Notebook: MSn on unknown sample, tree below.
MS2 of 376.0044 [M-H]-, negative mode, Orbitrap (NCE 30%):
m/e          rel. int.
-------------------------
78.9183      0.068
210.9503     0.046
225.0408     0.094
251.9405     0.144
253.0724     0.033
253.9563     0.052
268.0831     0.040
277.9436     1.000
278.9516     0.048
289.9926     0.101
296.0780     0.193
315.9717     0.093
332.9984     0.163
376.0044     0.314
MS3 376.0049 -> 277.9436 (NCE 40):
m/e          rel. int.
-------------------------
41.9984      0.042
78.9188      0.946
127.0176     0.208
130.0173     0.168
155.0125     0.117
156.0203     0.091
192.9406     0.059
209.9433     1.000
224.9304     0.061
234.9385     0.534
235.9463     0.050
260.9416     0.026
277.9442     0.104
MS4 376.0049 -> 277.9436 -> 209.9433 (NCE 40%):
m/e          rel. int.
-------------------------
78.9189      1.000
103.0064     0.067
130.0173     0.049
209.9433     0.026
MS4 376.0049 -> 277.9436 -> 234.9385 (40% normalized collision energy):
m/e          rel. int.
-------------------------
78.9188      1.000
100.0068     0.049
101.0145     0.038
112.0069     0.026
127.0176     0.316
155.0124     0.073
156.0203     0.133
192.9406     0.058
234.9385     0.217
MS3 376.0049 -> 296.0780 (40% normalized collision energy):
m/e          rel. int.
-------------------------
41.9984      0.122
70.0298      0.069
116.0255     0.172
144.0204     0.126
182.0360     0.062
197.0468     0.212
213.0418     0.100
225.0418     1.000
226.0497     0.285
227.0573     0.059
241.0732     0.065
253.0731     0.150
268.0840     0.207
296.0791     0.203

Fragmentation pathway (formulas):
C14H11BrN5O3- -(C5H8NO)-> C9H3BrN4O2- -(C2N2O)-> C7H3BrN2O-
C14H11BrN5O3- -(C5H8NO)-> C9H3BrN4O2- -(CHNO)-> C8H2BrN3O-
C14H11BrN5O3- -(BrH)-> C14H10N5O3-
{"formula": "C14H12BrN5O3", "smiles": "O=C1CCC(c2noc(-c3cc(Br)cc4[nH]c(=O)[nH]c34)n2)CN1"}
